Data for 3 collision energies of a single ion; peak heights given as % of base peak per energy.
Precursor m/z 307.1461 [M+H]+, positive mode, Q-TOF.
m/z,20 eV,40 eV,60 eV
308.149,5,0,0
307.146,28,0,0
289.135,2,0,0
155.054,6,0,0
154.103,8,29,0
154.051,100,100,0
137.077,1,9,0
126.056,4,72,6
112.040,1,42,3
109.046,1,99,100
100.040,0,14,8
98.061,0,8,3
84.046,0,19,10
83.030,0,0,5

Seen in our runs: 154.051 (C7H8NO3+) tops the low-energy scan, 109.046 (C7H6F+) tops the high-energy scan.
Key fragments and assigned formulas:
154.103 C9H13FN+, 154.051 C7H8NO3+, 109.046 C7H6F+, 100.040 C4H6NO2+, 84.046 C4H6NO+
Which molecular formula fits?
C16H19FN2O3
Compound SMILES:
O=C(CCN1C(=O)CCC1=O)NCCCc1cccc(F)c1
